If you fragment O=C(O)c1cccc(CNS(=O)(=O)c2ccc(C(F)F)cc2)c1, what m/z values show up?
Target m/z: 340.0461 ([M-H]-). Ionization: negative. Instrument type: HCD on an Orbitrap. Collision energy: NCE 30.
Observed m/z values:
- LARGE [>30%]: 63.962 [O2S-],205.001 [C7H5F2NO2S-],61.988,189.990 [C7H4F2O2S-],340.046 [C15H12F2NO4S-],296.056 [C14H12F2NO2S-],206.009 [C7H6F2NO2S-]
- MEDIUM [5-30%]: 107.037,159.023,184.007 [C7H6NO3S-],170.999,108.021,92.026 [C6H4O-]
- SMALL [<5%]: 127.036 [C7H5F2-]
